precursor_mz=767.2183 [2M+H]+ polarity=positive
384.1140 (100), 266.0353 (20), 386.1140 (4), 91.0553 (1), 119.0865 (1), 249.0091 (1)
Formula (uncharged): C18H17N5O3S. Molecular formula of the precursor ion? C36H35N10O6S2+. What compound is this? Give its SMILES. CC(CNC(=O)c1nc2n(n1)-c1ccccc1S(=O)(=O)N2)c1ccccc1. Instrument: Bruker timsTOF Pro 2. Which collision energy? 40 eV. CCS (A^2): 267.9.
